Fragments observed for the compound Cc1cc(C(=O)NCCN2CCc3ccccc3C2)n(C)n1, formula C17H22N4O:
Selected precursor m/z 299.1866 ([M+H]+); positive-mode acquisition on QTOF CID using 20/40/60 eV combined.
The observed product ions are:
[(97.0762, 2) = C5H9N2+|(122.0715, 3) = C6H8N3+|(123.0556, 93) = C6H7N2O+|(134.0966, 10) = C9H12N+|(160.1124, 3) = C11H14N+|(166.0981, 100) = C8H12N3O+|(299.1873, 41) = C17H23N4O+]
